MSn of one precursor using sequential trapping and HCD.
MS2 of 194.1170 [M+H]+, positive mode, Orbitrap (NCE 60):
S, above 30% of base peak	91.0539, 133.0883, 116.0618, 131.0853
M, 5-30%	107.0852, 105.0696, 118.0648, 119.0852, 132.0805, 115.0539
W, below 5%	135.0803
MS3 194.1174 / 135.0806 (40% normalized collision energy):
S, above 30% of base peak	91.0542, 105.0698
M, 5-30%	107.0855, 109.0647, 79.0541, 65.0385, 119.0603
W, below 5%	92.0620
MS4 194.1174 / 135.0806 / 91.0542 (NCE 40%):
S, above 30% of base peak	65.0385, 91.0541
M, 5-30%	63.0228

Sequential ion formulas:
C11H16NO2+, minus C2H5NO gives C9H11O+, minus C2H4O gives C7H7+
- Neutral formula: C11H15NO2
- Structure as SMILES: Cc1ccc(CC(N)C(=O)O)cc1C
